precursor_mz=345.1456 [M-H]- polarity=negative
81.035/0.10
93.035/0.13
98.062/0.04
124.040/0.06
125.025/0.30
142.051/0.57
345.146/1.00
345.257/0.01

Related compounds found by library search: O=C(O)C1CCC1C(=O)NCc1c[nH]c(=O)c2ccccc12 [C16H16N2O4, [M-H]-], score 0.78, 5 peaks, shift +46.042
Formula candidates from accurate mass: C18H22N2O5 (0.0 ppm), C14H18F4N6 (-0.1 ppm), C12H28Cl2N4O3 (-2.8 ppm), C11H20ClFN10 (-4.7 ppm); 68 CHNOPSFCl formulas within 10 ppm
Proposed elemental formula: C18H22N2O5
Key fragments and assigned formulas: 142.051 C6H8NO3-; 125.025 C6H5O3-; 93.035 C6H5O-
Translate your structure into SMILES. O=C(O)C1CCC1C(=O)NC1CC(=O)N(CCOc2ccccc2)C1
MS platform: Bruker timsTOF Pro 2
CE: stepped 20/40/60 eV
CCS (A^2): 183.2
